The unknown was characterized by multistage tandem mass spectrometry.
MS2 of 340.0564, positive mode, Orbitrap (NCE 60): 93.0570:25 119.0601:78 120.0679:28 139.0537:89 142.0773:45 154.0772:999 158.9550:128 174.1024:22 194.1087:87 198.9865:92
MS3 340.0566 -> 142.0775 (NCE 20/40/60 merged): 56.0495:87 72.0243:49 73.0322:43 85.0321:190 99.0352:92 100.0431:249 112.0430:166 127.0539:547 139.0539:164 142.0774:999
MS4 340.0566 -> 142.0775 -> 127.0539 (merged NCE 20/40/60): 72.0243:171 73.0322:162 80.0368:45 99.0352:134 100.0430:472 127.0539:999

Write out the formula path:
C13H16BrFN5+ -(C7H7BrN2)-> C6H9FN3+ -(CH3)-> C5H6FN3+
{"adduct": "[M+H]+", "formula": "C13H15BrFN5", "smiles": "C1C(Cn2cc(Br)cn2)CN1c1ncnc(CC)c1F"}
